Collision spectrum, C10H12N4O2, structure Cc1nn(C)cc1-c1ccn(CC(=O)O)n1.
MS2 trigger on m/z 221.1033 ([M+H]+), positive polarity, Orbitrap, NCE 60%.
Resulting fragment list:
m/z 42.0338 <53.9> 56.0493 <30.7> 65.0383 <29.2> 68.0492 <16.2> 80.0492 <27.2>[C5H6N+] 92.0493 <39.7> 93.0445 <100.0>[C5H5N2+] 95.0601 <20.6>[C5H7N2+] 105.0445 <18.9> 107.0602 <21.5> 119.0602 <30.2> 131.0601 <17.2> 134.0711 <44.2> 146.0712 <17.7>[C8H8N3+] 161.0820 <28.0>[C8H9N4+] 175.0978 <33.7>[C9H11N4+]
